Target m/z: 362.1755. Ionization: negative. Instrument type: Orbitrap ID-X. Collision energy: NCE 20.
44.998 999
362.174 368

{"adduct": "[M+Cl]-", "formula": "C18H25N5O"}
